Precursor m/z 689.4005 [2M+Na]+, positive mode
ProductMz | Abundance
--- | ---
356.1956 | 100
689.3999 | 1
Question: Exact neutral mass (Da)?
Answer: 333.2052
Question: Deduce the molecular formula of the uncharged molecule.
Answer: C18H27N3O3
Question: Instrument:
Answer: Bruker timsTOF Pro 2
Question: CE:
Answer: 20/40/60 eV combined
Question: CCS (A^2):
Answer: 274.0
